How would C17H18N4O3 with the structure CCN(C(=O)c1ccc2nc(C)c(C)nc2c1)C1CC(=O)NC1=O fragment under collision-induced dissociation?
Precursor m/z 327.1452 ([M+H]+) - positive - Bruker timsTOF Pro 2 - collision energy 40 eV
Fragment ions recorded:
weak, up to 5%:
138.0091, 186.0147, 238.0202, 244.1299, 267.1432
medium, 5 to 30%:
212.1190, 214.0954
strong, over 30%:
157.0756, 185.0720
